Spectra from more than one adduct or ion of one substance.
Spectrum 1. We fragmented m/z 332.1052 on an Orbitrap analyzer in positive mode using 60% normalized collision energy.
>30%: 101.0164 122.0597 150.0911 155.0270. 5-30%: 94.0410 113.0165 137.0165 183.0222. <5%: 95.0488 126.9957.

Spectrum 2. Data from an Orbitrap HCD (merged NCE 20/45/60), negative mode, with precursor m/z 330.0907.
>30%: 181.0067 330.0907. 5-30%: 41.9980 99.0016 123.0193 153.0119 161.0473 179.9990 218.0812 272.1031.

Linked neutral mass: 331.0979 from 332.1052 as [M+H]+; 331.0980 from 330.0907 as [M-H]-
What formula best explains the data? C16H17N3O3S. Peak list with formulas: from the [M+H]+ precursor, 183.0222 C7H7N2O2S+; 155.0270 C6H7N2OS+; 150.0911 C9H12NO+; 122.0597 C7H8NO+; 101.0164 C3H5N2S+. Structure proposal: CCOc1ccc(N2CC(C(=O)Nc3nccs3)CC2=O)cc1.
